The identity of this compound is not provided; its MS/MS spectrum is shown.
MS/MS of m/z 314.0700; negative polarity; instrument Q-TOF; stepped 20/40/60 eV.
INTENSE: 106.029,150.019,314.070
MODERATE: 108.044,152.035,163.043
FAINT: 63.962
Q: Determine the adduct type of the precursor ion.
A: [M-H]-
Q: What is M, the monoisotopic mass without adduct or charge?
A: 315.0777
Q: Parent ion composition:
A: C13H16NO6S-
Q: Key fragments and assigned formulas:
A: 163.043 C6H11O3S-, 152.035 C7H6NO3-, 150.019 C7H4NO3-, 108.044 C6H6NO-, 106.029 C6H4NO-
Q: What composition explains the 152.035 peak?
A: C7H6NO3-
Q: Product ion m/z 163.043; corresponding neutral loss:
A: C7H5NO3
Q: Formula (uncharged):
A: C13H17NO6S
Q: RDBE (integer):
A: 6
Q: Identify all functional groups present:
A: carboxylic acid; phenol; aniline nitrogen; sulfonamide; benzene ring
Q: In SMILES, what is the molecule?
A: C1CCCC(CS(=O)(=O)Nc2ccc(C(=O)O)cc2O)O1
